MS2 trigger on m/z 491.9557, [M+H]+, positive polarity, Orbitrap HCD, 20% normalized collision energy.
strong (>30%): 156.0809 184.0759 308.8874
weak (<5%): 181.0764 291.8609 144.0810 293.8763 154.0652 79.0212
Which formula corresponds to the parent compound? C19H15Br2N3O3
Proposed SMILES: O=C(CNc1ccc2ccccc2c1)NN=Cc1cc(Br)c(O)c(Br)c1O
